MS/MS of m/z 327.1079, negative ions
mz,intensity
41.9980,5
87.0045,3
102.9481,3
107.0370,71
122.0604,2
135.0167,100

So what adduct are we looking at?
[M-H]-
Exact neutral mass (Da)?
328.1147
Formula:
C14H15F3N4O2
Class-specific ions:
41.9980 = cyanate
Hydrogen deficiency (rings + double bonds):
8
Structure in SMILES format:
COc1cccc(NC(=O)NCCn2ccc(C(F)(F)F)n2)c1
Which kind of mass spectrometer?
Orbitrap ID-X
CE:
NCE 60%
